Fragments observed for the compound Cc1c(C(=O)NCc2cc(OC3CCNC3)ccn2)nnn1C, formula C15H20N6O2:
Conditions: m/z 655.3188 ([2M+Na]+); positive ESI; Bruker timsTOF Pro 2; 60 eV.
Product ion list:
{"peak_list": [[177.1018,29,"C10H13N2O+"],[270.0980,97,"C13H12N5O2+"],[339.1541,1000,"C15H20N6NaO2+"]]}
CCS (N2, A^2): 261.7
